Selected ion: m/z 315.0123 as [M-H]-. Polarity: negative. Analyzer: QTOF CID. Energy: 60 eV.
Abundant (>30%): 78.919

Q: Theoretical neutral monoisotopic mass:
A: 316.0211
Q: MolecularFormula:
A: C15H13BrN2O
Q: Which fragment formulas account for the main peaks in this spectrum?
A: 78.919 Br-
Q: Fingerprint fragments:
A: 78.919 = bromide
Q: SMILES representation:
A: O=C(Nc1cc2c(cc1Br)CCC2)c1ccncc1
